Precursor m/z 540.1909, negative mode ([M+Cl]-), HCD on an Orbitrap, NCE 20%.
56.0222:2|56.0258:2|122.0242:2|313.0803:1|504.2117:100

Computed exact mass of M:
505.2213
Which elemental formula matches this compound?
C28H31N3O6
Assigned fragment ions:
504.2117 C28H30N3O6-
Which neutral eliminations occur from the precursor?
ClH (hydrogen chloride) to 504.2117
To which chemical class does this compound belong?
Organoheterocyclic compounds > Piperidines > Benzylpiperidines
Title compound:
Benidipine
What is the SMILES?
O=C(OC1CCCN(Cc2ccccc2)C1)C1=C(C)NC(C)=C(C(=O)OC)C1c1cccc([N+](=O)[O-])c1
